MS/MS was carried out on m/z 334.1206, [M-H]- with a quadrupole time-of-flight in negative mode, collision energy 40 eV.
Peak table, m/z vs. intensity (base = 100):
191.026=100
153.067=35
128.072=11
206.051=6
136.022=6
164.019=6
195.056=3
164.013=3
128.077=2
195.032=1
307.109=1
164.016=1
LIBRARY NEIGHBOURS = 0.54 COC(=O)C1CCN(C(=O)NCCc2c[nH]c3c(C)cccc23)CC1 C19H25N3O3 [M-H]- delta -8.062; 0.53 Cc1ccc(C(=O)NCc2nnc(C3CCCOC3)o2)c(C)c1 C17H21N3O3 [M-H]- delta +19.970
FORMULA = C16H18FN3O4
SMILES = COc1ccc(C(=O)NCc2nnc(C3CCCOC3)o2)cc1F
